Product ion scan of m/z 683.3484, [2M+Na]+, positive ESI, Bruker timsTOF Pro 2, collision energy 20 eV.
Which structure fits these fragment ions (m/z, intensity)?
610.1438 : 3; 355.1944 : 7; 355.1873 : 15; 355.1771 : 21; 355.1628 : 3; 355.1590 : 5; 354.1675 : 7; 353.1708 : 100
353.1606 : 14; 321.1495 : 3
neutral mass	330.1804
formula	C16H22N6O2
